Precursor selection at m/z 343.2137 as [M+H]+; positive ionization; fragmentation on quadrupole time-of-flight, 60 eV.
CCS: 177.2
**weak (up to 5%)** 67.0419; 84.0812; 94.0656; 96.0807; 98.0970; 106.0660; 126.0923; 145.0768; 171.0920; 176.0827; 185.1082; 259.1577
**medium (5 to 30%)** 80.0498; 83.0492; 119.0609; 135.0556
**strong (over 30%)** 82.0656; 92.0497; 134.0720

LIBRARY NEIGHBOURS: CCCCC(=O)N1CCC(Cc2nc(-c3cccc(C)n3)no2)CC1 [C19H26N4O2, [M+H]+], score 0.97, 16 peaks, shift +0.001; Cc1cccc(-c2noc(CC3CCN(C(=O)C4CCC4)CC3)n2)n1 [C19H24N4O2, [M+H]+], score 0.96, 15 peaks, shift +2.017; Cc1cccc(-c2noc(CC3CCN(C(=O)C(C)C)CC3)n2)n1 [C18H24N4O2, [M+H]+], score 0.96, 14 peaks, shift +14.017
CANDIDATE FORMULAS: C10H28FN8O2P (+2.2 ppm), C19H26N4O2 (+2.5 ppm), C14H32FN2O4P (-5.7 ppm), C18H30O6 (+6.4 ppm), C12H31FN6S2 (+8.4 ppm); 33 CHNOPSFCl formulas within 10 ppm
FORMULA: C19H26N4O2
FRAGMENTS: 134.0720 C7H8N3+; 92.0497 C6H6N+; 82.0656 C5H8N+
SMILES: Cc1cccc(-c2noc(CC3CCN(C(=O)CC(C)C)CC3)n2)n1
